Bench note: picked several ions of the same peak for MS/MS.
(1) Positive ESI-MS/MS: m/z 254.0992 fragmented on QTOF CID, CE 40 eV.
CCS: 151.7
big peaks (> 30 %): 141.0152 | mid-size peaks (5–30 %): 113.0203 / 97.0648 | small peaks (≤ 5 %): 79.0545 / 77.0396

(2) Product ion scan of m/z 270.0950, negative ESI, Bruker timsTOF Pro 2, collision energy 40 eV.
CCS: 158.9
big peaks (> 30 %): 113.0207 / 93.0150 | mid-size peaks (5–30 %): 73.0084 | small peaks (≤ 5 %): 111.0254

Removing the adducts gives 271.1025 from 254.0992 as [M+H-H2O]+; 271.1023 from 270.0950 as [M-H]-.
Which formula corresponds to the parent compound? C13H15F2NO3
Fragment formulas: from the [M-H]- precursor, 113.0207 C6H3F2-, 93.0150 C6H2F-, 73.0084 C6H-
Report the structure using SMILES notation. OC1(CNC(=O)c2cc(F)ccc2F)CCOCC1
